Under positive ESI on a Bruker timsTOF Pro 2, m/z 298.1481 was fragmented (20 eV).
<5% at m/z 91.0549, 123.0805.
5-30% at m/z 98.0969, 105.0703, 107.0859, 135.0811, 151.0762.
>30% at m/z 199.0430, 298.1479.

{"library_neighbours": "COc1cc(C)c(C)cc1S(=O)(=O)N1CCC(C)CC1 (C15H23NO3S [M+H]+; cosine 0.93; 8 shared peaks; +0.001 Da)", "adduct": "[M+H]+", "neutral_mass": "297.1399", "formula": "C15H23NO3S", "fragments": "199.0430 C9H11O3S+, 135.0811 C9H11O+, 98.0969 C6H12N+", "smiles": "COc1cc(C)c(C)cc1S(=O)(=O)N1CCCCCC1"}
